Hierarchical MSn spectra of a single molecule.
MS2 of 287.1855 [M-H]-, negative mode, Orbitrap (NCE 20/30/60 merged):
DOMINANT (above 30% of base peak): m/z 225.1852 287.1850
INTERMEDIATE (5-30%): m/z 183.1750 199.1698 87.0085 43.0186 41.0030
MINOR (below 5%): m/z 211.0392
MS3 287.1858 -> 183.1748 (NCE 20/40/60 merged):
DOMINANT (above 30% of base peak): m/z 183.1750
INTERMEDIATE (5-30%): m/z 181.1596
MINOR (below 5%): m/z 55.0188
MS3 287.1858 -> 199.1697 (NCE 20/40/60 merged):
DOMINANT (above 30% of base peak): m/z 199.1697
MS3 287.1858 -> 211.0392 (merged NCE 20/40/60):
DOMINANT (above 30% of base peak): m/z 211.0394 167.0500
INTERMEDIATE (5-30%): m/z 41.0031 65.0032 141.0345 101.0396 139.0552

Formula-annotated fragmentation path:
C15H27O5- -(C3H4O4)-> C12H23O-
C15H27O5- -(C3H4O3)-> C12H23O2-
Q: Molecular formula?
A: C15H28O5
Q: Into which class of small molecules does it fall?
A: Lipids and lipid-like molecules > Fatty Acyls > Fatty acids and conjugates
Q: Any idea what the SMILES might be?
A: CCCCCCCCCCC(C(=O)O)C(O)CC(=O)O
